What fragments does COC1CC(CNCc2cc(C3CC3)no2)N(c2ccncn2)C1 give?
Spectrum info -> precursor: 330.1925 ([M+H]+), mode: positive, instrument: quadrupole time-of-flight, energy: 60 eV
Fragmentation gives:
Abundant (>30%): 120.056 [C6H6N3+], 160.088 [C9H10N3+] | Less abundant (5-30%): 94.066 [C6H8N+], 108.056 [C5H6N3+], 132.056 [C7H6N3+], 133.077 [C8H9N2+], 136.051 [C6H6N3O+], 192.114 [C10H14N3O+]
CCS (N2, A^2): 177.0
